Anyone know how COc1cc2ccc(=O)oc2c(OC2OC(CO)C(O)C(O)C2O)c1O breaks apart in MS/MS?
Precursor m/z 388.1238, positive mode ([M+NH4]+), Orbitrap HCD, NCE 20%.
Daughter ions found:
masses = [89.0594, 133.0857, 177.1123, 209.0447]
heights = [6, 9, 5, 100]
